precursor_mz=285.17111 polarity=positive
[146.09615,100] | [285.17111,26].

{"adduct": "[M+H]+", "formula": "C16H20N4O", "fragments": "146.09615 C10H12N+", "name": "6-methyl-1-({5H,6H,8H,9H-[1,2,4]triazolo[4,3-d][1,4]oxazepin-3-yl}methyl)-2,3-dihydro-1H-indole", "smiles": "Cc1ccc2c(c1)N(Cc1nnc3n1CCOCC3)CC2", "instrument": "Orbitrap ID-X", "collision_energy": "NCE 20%"}
